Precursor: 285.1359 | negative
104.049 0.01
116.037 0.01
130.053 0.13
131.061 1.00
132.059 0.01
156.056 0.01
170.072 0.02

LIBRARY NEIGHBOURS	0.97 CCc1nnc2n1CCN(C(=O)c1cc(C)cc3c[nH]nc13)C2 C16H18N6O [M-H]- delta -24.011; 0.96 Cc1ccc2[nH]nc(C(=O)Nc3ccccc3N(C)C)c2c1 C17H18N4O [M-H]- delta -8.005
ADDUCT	[M-H]-
FORMULA	C15H18N4O2
PRECURSOR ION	C15H17N4O2-
FRAGMENTS	131.061 C8H7N2-, 130.053 C8H6N2-
SMILES	Cc1ccc2[nH]nc(C(=O)NCCNC(=O)C3CC3)c2c1
INSTRUMENT	Bruker timsTOF Pro 2
COLLISION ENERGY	40 eV
CCS	184.0
